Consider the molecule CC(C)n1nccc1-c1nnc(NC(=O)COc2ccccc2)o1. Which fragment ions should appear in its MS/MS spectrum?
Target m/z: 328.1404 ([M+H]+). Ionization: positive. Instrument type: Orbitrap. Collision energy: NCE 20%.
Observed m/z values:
strong (>30%): 177.0769 [C8H9N4O+] 206.1034 [C9H12N5O+] 328.1398 [C16H18N5O3+]
medium (5-30%): 107.0490 [C7H7O+] 134.0711 163.0976 164.0565 [C6H6N5O+] 178.1086 [C8H12N5+] 194.1034 [C8H12N5O+] 286.0934 [C13H12N5O3+]
weak (<5%): 121.0506 136.0615 [C5H6N5+] 152.0565 [C5H6N5O+] 166.0722 [C6H8N5O+] 258.0981 [C12H12N5O2+]
